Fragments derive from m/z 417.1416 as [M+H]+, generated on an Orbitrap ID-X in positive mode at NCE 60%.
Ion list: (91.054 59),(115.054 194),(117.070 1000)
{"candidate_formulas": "C13H26Cl2N6O5 (+0.4 ppm), C20H24N4O2S2 (+0.6 ppm), C11H24F4N4O6S (-2.3 ppm), C19H26ClF5S (-5.0 ppm); 96 CHNOPSFCl formulas within 5 ppm", "formula": "C20H24N4O2S2", "precursor_ion": "C20H25N4O2S2+", "fragments": "117.070 C9H9+, 115.054 C9H7+, 91.054 C7H7+", "diagnostic_ions": "91.054 = benzyl/tropylium", "smiles": "NS(=O)(=O)c1ccc(NC(=S)N2CCN(CC=Cc3ccccc3)CC2)cc1"}
